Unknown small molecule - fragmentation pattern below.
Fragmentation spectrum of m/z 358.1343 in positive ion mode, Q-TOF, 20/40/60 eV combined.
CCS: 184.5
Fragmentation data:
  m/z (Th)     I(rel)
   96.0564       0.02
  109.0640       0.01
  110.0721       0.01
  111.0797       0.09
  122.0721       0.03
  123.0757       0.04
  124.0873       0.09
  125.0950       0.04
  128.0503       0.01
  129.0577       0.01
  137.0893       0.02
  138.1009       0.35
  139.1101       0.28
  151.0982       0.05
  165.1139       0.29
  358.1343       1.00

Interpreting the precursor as [M+H]+ gives M = 358.1343 - 1.0073, i.e. 357.1270 Da.
Mass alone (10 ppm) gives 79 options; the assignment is C17H19N5O2S, error +3.0 ppm, RDBE 11.
Going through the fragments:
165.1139 C8H13N4+, loss of C9H7NO2S
151.0982 C7H11N4+, loss of C10H9NO2S
138.1009 C7H12N3+, loss of C10H8N2O2S
124.0873 C6H10N3+, loss of C11H10N2O2S
Suggested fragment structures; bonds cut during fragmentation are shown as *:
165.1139 *N1CCn2c(nnc2C(C)C)C1
Verdict: CC(C)c1nnc2n1CCN(S(=O)(=O)c1cccc3cnccc13)C2 (formula C17H19N5O2S).
